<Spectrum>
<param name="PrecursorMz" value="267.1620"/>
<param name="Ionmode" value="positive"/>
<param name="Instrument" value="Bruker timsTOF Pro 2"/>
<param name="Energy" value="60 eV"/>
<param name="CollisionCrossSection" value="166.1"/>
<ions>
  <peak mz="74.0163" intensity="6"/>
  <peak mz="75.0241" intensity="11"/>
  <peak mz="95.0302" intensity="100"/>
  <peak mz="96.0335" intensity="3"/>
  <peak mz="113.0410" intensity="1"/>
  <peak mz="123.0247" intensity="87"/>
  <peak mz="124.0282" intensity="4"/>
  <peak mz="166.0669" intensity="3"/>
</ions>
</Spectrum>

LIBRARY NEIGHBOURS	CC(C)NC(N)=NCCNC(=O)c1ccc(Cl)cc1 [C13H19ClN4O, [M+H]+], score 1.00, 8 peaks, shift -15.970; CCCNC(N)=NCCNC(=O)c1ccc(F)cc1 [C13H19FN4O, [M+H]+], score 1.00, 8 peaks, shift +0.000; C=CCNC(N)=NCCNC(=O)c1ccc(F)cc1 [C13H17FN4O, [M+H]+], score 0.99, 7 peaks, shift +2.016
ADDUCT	[M+H]+
NEUTRAL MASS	266.1543
CANDIDATE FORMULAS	C13H19FN4O (+1.6 ppm), C12H26O4S (-1.7 ppm), C16H18N4 (+5.9 ppm), C13H22N4S (-6.7 ppm); 12 CHNOPSFCl formulas within 10 ppm
FORMULA	C13H19FN4O
FRAGMENTS	166.0669 C9H9FNO+, 123.0247 C7H4FO+, 95.0302 C6H4F+
SMILES	CC(C)NC(N)=NCCNC(=O)c1ccc(F)cc1
